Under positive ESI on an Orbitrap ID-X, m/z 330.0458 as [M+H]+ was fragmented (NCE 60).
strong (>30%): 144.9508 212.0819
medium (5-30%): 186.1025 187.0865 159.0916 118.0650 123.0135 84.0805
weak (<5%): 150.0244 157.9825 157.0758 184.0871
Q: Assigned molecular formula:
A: C16H12ClN3OS
Q: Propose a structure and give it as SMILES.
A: Cc1ccc(-c2ncc(NC(=O)c3ccc(Cl)s3)cn2)cc1
Q: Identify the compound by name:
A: 5-chloro-N-[2-(4-methylphenyl)pyrimidin-5-yl]thiophene-2-carboxamide
